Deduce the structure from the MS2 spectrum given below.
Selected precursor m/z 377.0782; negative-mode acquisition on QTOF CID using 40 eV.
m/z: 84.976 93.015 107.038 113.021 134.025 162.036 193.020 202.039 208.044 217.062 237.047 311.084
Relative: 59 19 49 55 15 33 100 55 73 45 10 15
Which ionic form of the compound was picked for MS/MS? [M-H]-
What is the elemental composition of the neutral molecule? C18H16F2N2O3S
Which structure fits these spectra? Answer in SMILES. COc1ccc(NC(=O)C2CSCN2C(=O)c2cc(F)ccc2F)cc1
